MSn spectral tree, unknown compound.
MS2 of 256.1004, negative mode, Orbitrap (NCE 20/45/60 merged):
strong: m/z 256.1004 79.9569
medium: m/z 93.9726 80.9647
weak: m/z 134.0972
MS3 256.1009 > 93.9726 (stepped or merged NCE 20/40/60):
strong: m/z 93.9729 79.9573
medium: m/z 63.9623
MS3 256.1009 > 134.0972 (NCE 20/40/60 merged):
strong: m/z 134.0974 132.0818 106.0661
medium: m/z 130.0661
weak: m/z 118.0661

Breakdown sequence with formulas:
C12H18NO3S- -(C11H16N)-> CH2O3S-
C12H18NO3S- -(C3H6O3S)-> C9H12N-
ADDUCT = [M-H]-
FORMULA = C12H19NO3S
SMILES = CCN(CCCS(=O)(=O)O)c1cccc(C)c1
